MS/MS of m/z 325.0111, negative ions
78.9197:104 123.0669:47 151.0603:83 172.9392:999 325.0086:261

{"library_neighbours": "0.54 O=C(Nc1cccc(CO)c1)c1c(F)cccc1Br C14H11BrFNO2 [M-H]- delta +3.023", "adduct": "[M-H]-", "formula": "C12H12BrFN4O", "diagnostic_ions": "78.9197 = bromide", "groups": "amide, benzene ring, aryl fluoride, aryl bromide", "smiles": "CCn1cnnc1CNC(=O)c1cc(Br)ccc1F", "instrument": "Bruker timsTOF Pro 2", "collision_energy": "20 eV", "ccs": "164.6"}
